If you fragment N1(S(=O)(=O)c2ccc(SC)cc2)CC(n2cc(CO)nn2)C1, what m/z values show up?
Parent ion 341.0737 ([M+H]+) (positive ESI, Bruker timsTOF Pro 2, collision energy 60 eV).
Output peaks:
BEGIN PEAKS
77.040   76 (C6H5+)
79.055   87 (C6H7+)
97.011   14 (C5H5S+)
108.004   36 (C6H4S+)
111.027   46 (C6H7S+)
123.027   65 (C7H7S+)
130.066   24
139.022   100
END PEAKS
CCS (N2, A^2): 184.2
